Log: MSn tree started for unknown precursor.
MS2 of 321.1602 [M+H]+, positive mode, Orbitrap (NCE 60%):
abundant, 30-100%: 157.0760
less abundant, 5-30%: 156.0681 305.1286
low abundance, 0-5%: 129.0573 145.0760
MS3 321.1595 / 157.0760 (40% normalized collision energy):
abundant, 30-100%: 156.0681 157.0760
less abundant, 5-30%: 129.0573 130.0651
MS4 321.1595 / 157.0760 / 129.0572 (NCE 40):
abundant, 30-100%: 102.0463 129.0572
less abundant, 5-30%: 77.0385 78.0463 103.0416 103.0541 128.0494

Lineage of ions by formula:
C20H21N2O2+, minus C10H12O2 gives C10H9N2+, minus CH2N gives C9H7N+
Suggest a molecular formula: C20H20N2O2. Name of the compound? 4-(6,7-dimethoxy-1,2,3,4-tetrahydroisoquinolin-2-yl)quinoline. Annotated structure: COc1cc2c(cc1OC)CN(c1ccnc3ccccc13)CC2.
